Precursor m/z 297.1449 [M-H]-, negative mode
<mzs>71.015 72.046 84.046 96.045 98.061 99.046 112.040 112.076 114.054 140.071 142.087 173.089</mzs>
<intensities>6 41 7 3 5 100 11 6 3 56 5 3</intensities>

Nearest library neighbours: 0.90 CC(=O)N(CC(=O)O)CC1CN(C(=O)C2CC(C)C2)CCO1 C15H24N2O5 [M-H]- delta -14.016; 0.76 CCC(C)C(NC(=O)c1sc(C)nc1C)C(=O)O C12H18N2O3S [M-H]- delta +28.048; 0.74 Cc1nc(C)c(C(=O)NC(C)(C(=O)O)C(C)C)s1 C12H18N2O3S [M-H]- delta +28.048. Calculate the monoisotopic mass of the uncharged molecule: 298.1529. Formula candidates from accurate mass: C14H22N2O5 (-2.3 ppm), C13H28FO2PS (-3.3 ppm), C14H25ClF2O2 (+3.6 ppm); 28 CHNOPSFCl formulas within 10 ppm. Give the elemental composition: C14H22N2O5. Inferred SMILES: CC(=O)N(CC(=O)O)CC1CN(C(=O)C2CCC2)CCO1. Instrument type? Bruker timsTOF Pro 2. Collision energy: 60 eV. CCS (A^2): 168.9.
